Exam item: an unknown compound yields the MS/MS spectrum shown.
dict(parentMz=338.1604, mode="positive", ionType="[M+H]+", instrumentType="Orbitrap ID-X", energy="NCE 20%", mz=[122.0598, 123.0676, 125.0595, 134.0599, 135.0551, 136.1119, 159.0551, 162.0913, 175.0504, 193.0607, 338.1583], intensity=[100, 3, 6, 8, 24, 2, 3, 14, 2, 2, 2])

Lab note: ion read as [M+H]+, so M = 338.1604 - 1.0073 = 337.1531 Da.
Formula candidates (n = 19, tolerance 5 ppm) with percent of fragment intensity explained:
C13H20ClN9 +0.3 ppm, 94%
C15H23ClF3N3 -0.4 ppm, 94%
C13H19F4N5O +1.6 ppm, 92%
C18H19N5O2 -2.2 ppm, 99%
C9H21FN9O2P -2.6 ppm, 99%
Result: C18H19N5O2 (-2.2 ppm, RDBE 12). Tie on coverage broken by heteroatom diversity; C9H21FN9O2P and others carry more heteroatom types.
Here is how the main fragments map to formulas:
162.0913 C10H12NO+, loss of C8H8N4O
134.0599 C8H8NO+, loss of C10H12N4O
Answer: C18H19N5O2, c1cccc(N(CC)C(=O)c2nnn(-c3ccc(OC)cc3)n2)c1C
